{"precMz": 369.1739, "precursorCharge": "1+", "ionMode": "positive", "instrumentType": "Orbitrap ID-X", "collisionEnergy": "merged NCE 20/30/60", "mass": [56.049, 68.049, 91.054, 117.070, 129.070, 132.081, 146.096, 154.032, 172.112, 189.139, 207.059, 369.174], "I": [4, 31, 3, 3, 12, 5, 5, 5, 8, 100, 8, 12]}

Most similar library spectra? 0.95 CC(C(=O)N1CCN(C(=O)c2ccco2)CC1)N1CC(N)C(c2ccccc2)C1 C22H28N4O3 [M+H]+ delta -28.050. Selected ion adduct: [M+H]+. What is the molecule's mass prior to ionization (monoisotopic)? 368.1671. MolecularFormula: C20H24N4OS. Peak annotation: 207.059 C10H11N2OS+, 189.139 C12H17N2+, 172.112 C12H14N+, 146.096 C10H12N+, 132.081 C9H10N+, 129.070 C10H9+, 68.049 C4H6N+, 56.049 C3H6N+. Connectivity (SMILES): c1ccc(C2CN(C(C)c3nc4sc(C)c(C)c4c(=O)[nH]3)CC2N)cc1.
